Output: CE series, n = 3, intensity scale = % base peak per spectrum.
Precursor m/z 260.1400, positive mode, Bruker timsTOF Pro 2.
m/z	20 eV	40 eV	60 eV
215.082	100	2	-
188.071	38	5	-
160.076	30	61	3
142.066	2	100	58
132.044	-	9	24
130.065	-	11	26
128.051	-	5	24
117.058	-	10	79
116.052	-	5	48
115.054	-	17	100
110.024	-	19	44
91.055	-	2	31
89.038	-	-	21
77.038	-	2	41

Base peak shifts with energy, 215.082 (C12H11N2O2+) first, then 115.054 (C9H7+) at the top of the ramp.
adduct	[M+H]+
fragments	215.082 C12H11N2O2+, 160.076 C10H10NO+, 132.044 C8H6NO+, 130.065 C9H8N+, 117.058 C8H7N+, 115.054 C9H7+, 110.024 C5H4NO2+, 91.055 C7H7+
formula	C14H17N3O2
name	N-{3-[(ethylamino)methyl]phenyl}-5-methyl-1,3-oxazole-4-carboxamide
smiles	CCNCc1cccc(NC(=O)c2ncoc2C)c1
